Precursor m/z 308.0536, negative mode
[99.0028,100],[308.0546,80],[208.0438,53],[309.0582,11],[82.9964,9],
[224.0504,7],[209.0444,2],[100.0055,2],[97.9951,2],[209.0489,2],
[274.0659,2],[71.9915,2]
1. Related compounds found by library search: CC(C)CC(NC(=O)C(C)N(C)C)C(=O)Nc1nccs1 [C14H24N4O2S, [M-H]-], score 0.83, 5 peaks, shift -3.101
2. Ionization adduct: [M-H]-
3. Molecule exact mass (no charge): 309.0606
4. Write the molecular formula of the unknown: C13H15N3O2S2
5. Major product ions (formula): 224.0504 C9H10N3O2S-; 208.0438 C10H10NO2S-; 99.0028 C3H3N2S-; 82.9964 C4H3S-
6. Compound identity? 3-methyl-N-(1,3-thiazol-2-yl)-2-[(thiophen-2-yl)formamido]butanamide
7. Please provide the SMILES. CC(C)C(NC(=O)c1cccs1)C(=O)Nc1nccs1
8. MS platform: Bruker timsTOF Pro 2
9. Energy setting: 20/40/60 eV combined
10. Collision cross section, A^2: 172.5
